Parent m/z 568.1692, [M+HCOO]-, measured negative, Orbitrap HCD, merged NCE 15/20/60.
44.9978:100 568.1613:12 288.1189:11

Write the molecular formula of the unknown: C28H27ClF5NO
Structural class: Benzene and substituted derivatives / Diphenylmethanes
What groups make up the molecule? alcohol; tertiary amine; benzene ring; piperidine; trifluoromethyl; aryl fluoride; aryl chloride
Enter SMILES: OC1(c2ccc(Cl)c(C(F)(F)F)c2)CCN(CCCC(c2ccc(F)cc2)c2ccc(F)cc2)CC1
Annotated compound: Penfluridol
